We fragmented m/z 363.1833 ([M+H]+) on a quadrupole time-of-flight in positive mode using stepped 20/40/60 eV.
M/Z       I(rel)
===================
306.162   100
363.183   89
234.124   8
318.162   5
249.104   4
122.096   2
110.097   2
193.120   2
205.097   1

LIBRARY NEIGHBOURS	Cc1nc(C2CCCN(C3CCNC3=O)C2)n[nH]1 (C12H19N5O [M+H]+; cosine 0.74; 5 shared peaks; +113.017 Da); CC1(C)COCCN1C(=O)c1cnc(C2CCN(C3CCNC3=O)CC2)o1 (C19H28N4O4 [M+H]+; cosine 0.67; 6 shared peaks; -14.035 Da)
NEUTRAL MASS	362.1754
FORMULA	C18H23FN4O3
FRAGMENTS	318.162 C17H21FN3O2+; 306.162 C16H21FN3O2+; 249.104 C13H14FN2O2+
GROUPS	amide; lactam; tertiary amine; piperidine
SMILES	O=C1NCCC1N1CCC(c2ncc(C(=O)N3CCC=C(F)C3)o2)CC1
